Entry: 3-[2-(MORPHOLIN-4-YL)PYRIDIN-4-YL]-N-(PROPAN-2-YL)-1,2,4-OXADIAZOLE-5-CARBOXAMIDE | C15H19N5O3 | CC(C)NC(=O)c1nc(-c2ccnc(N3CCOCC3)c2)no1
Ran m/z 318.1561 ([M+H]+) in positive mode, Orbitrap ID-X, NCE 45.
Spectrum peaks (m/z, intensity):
<peaks>
119.0604  2 C7H7N2+
146.0712  100
162.0663  4
172.0871  4
189.0773  6 C9H9N4O+
190.0977  98
206.0927  2
233.1037  3 C11H13N4O2+
274.1305  6 C13H16N5O2+
318.1566  23 C15H20N5O3+
</peaks>
